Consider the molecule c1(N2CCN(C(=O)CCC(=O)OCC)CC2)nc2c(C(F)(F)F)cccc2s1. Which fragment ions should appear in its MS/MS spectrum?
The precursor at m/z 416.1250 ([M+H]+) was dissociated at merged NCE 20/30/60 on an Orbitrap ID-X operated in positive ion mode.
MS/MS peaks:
# abundant
101.023 / 370.083 / 416.125
# less abundant
55.018 / 73.028 / 98.060 / 129.054 / 268.072 / 271.051 / 288.078 / 322.082 / 342.088
